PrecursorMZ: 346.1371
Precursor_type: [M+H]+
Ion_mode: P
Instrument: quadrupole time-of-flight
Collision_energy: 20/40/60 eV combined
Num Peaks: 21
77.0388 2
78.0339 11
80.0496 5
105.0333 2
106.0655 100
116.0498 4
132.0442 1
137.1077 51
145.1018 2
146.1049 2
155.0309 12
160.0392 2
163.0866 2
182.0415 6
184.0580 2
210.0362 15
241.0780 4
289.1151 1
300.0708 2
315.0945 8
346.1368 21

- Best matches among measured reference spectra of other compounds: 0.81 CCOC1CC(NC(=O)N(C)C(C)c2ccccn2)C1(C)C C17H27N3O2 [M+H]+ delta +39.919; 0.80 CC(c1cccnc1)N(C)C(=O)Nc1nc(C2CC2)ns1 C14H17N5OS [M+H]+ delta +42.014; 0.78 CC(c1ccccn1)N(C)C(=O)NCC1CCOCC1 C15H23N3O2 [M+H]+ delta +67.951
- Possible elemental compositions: C20H21ClFNO (+0.7 ppm), C11H24ClN3O7 (-1.3 ppm), C18H17F2N3O2 (+2.7 ppm), C11H23NO11 (+7.9 ppm); 66 CHNOPSFCl formulas within 10 ppm
- Predicted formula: C18H17F2N3O2
- Losses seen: CH5N (methylamine) to 315.0945
- Rings/DBs: 11
- Predicted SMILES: CC(c1ccccn1)N(C)C(=O)c1cc2c(OC(F)F)cccc2[nH]1
